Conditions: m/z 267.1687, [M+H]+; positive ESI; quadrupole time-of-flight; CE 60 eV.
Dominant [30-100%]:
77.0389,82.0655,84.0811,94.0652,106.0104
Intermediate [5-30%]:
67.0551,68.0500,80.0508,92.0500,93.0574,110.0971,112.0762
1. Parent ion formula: C12H22F3N2O+
2. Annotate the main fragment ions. 106.0104 C3H2F2NO+; 94.0652 C6H8N+; 84.0811 C5H10N+; 82.0655 C5H8N+; 77.0389 C6H5+
3. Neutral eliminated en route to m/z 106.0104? C9H20FN
4. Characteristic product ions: 84.0811 = tetrahydropyridinium (piperidine type)
5. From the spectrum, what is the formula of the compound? C12H21F3N2O
6. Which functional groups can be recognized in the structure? amide; tertiary amine; piperidine; trifluoromethyl
7. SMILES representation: CC(C)CN1CCC(C(=O)NCC(F)(F)F)CC1
